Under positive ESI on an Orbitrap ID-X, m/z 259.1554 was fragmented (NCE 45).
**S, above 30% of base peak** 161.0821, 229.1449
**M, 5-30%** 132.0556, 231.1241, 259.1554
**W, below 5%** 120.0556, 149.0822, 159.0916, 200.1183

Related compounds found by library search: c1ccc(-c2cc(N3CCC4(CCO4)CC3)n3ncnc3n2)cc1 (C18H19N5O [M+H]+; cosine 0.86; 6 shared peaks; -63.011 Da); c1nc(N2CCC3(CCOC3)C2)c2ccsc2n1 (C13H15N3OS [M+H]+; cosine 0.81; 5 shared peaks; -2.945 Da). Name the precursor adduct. [M+H]+. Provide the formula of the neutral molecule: C14H18N4O. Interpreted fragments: 231.1241 C12H15N4O+, 229.1449 C13H17N4+, 200.1183 C12H14N3+, 161.0821 C8H9N4+, 132.0556 C7H6N3+. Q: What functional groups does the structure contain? piperidine; pyrimidine. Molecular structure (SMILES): Cc1nc(N2CCC3(CCO3)CC2)c2cc[nH]c2n1.
